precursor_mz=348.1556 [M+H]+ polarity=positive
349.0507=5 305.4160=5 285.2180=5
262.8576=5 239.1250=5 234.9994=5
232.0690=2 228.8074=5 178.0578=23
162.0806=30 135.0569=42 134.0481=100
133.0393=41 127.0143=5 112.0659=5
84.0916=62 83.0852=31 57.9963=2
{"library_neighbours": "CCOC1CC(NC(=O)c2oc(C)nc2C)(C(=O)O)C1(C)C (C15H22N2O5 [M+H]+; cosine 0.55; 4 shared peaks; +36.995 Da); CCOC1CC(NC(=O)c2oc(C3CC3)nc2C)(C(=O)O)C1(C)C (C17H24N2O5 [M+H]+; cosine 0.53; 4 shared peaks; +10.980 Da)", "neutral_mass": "347.1481", "candidate_formulas": "C17H21N3O5 (+0.6 ppm), C10H27ClN5O4P (-1.7 ppm), C9H26ClN7O3S (-6.7 ppm), C21H21N3S (+7.8 ppm), C11H19F2N9S (+8.9 ppm); 61 CHNOPSFCl formulas within 10 ppm", "formula": "C17H21N3O5", "precursor_ion": "C17H22N3O5+", "fragments": "162.0806 C9H10N2O+; 135.0569 C7H7N2O+; 134.0481 C7H6N2O+; 133.0393 C7H5N2O+; 83.0852 C6H11+", "rdbe": "9", "groups": "carboxylic acid, amide, benzene ring, imidazole", "smiles": "CCn1c(=O)[nH]c2ccc(C(=O)NC3(CC(=O)O)CCOCC3)cc21", "instrument": "Bruker timsTOF Pro 2", "collision_energy": "60 eV", "ccs": "261.1"}
